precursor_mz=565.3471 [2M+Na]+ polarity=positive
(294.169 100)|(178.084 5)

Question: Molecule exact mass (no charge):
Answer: 271.1784
Question: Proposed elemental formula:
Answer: C14H25NO4
Question: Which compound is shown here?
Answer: 2-(1-hydroxycyclohexyl)-1-[(2S,4R)-2-(hydroxymethyl)-4-methoxypyrrolidin-1-yl]ethan-1-one
Question: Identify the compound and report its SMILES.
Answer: C1CCCCC1(O)CC(=O)N1CC(OC)CC1CO
Question: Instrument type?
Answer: Bruker timsTOF Pro 2
Question: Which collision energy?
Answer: 60 eV
Question: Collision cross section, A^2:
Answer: 237.2
